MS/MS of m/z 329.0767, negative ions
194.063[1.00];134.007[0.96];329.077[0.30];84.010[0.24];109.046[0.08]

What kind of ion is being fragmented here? [M-H]-
Which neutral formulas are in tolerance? C17H15FN2O2S (+0.5 ppm), C15H20FO3PS (-4.6 ppm), C13H24Cl2O3S (+5.0 ppm), C12H24ClO4PS (+5.5 ppm), C8H14F3N6O3P (+6.9 ppm); 83 CHNOPSFCl formulas within 10 ppm
Q: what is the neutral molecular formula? C17H15FN2O2S
Can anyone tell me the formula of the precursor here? C17H14FN2O2S-
Assigned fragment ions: 194.063 C10H9FNO2-, 134.007 C7H4NS-, 109.046 C7H6F-, 84.010 C3H2NO2-
Annotation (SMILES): O=C(NC(CO)Cc1cccc(F)c1)c1snc2ccccc12
Known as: N-[1-(3-fluorophenyl)-3-hydroxypropan-2-yl]-2,1-benzothiazole-3-carboxamide
MS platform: Bruker timsTOF Pro 2
Energy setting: 20 eV
Collision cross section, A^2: 175.9
